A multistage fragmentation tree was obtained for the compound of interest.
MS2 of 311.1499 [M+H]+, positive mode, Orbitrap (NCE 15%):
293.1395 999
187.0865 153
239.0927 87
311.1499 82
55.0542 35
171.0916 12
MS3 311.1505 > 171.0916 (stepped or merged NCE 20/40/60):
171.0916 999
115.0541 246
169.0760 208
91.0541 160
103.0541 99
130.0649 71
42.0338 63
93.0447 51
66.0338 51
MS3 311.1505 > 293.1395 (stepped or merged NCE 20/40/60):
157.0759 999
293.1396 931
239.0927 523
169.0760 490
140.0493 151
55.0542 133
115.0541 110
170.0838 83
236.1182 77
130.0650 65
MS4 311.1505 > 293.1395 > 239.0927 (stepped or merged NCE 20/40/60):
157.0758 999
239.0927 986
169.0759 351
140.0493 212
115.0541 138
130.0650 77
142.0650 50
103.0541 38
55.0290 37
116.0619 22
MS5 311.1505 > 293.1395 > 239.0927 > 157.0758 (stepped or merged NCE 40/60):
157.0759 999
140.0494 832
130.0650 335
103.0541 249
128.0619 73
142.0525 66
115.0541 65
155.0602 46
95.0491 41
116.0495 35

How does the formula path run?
C17H19N4O2+ -(C6H8N2O2)-> C11H11N2+
C17H19N4O2+ -(H2O)-> C17H17N4O+ -(C4H6)-> C13H11N4O+ -(C3H2N2O)-> C10H9N2+
1. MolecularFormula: C17H18N4O2
2. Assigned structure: OC(c1ccccc1)c1cnn(Cc2nc(CC3CC3)no2)c1
